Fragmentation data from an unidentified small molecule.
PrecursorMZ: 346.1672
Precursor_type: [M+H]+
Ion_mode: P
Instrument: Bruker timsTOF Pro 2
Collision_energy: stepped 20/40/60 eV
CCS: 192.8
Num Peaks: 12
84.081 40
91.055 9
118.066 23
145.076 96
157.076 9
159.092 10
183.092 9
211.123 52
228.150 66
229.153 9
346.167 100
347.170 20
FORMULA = C20H19N5O
SMILES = c1ccccc1-c1c[nH]c(C2CCCCN2C(=O)c2cc(C#N)c[nH]2)n1
